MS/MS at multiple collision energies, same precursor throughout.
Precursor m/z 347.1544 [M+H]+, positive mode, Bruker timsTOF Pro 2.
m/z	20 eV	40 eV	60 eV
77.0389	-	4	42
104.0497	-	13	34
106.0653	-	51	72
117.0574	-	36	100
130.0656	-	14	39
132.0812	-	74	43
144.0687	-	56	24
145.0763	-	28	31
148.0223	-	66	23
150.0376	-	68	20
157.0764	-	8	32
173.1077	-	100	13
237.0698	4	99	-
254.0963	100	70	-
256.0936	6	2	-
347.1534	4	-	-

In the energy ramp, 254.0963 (C11H16N3O2S+) starts as the base peak and 117.0574 (C8H7N+) ends as it.
1. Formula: C17H22N4O2S
2. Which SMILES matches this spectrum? NS(=O)(=O)c1ccccc1N1CCN(CCc2ccncc2)CC1
